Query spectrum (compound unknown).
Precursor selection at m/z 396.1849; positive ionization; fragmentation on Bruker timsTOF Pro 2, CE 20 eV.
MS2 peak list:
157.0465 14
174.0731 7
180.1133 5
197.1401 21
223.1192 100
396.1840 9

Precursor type [M+H]+; M(neutral) = 396.1849 - 1.0073 = 395.1776 Da.
Of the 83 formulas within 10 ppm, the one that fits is C18H23F2N5O3 (+1.8 ppm, RDBE 9).
Reading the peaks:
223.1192 C10H15N4O2+, loss of C8H9F2NO
197.1401 C9H17N4O+, loss of C9H7F2NO2
180.1133 C9H14N3O+, loss of C9H10F2N2O2
174.0731 C8H10F2NO+, loss of C10H14N4O2
157.0465 C8H7F2O+, loss of C10H17N5O2
Portions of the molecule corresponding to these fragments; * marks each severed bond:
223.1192 *C(=O)NCCCn1nc2n(c1=O)CCCC2
197.1401 *NCCCn1nc2n(c1=O)CCCC2
180.1133 *CCCn1nc2n(c1=O)CCCC2
174.0731 *NCc1ccc(OC(F)F)cc1
Correct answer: O=C(NCCCn1nc2n(c1=O)CCCC2)NCc1ccc(OC(F)F)cc1 with formula C18H23F2N5O3
